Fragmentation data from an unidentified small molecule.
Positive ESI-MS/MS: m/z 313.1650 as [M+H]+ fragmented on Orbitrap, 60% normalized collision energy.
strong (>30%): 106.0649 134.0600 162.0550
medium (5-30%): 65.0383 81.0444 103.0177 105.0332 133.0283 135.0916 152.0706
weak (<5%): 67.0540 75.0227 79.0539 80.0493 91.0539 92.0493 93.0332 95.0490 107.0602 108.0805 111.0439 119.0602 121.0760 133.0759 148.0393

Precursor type [M+H]+; M(neutral) = 313.1650 - 1.0073 = 312.1577 Da.
Got 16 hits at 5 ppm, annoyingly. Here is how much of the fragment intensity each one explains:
C12H21ClN8 -0.2 ppm, 55%
C10H17FN10O +2.1 ppm, 72%
C17H20N4O2 -2.9 ppm, 100%
C15H19F3N4 +4.9 ppm, 55%
The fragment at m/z 162.0550 argues against C10H17FN10O, since only C17H20N4O2 gives a fit, namely C9H8NO2+.
In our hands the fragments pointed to C17H20N4O2: -2.9 ppm, RDBE 10.
Consistent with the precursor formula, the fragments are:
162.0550 C9H8NO2+, loss of C8H13N3
135.0916 C8H11N2+, loss of C9H10N2O2
134.0600 C8H8NO+, loss of C9H13N3O
133.0283 C8H5O2+, loss of C9H16N4
106.0649 C7H8N+, loss of C10H13N3O2
81.0444 C4H5N2+, loss of C13H16N2O2
65.0383 C5H5+, loss of C12H16N4O2
Formula C17H20N4O2 - structure CNC(=O)c1cccc(C(=O)N2CCCCC2c2ccn[nH]2)c1.
